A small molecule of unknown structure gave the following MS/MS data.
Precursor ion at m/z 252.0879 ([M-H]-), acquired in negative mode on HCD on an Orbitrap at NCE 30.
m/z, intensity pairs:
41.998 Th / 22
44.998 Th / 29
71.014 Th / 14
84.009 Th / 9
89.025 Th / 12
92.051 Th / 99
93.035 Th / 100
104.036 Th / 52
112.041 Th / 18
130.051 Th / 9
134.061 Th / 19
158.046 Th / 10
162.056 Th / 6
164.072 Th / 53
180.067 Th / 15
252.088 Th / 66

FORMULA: C12H15NO5
GROUPS: carboxylic acid, amide, alcohol, benzene ring
SMILES: C(=O)(NCC(O)C(=O)O)C(C)Oc1ccccc1
